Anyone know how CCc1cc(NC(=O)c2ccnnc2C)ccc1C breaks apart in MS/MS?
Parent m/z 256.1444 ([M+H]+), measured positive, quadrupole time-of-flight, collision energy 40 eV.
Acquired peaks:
{66.035, 159}
{93.045, 1000} C5H5N2+
{94.053, 717} C5H6N2+
{95.061, 865} C5H7N2+
{106.066, 123} C7H8N+
{111.056, 100}
{120.081, 170} C8H10N+
{121.040, 828} C6H5N2O+
{135.105, 149} C9H13N+
{136.112, 139} C9H14N+
{212.082, 164} C12H10N3O+
{226.098, 156} C13H12N3O+
CCS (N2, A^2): 163.1
